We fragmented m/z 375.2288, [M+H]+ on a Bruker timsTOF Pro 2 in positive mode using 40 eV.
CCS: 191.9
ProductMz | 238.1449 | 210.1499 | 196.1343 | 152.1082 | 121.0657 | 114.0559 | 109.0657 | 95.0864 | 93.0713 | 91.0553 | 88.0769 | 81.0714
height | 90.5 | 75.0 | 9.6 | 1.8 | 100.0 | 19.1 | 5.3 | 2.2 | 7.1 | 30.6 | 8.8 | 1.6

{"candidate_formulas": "C21H30N2O4 (+2.6 ppm), C11H29ClF2N10 (-4.8 ppm), C15H31N6O3P (+5.3 ppm), C16H30F4N2O3 (+6.1 ppm), C12H29F3N8S (+7.3 ppm); 40 CHNOPSFCl formulas within 10 ppm", "formula": "C21H30N2O4", "diagnostic_ions": "91.0553 = benzyl/tropylium", "rdbe": "8", "smiles": "COc1ccccc1CNC(=O)CC1(CC(=O)N2CCOCC2)CCCC1"}
